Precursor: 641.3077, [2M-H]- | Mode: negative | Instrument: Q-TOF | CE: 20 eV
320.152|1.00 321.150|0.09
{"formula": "C17H23NO5", "precursor_ion": "C34H45N2O10-", "fragments": "320.152 C17H22NO5-"}
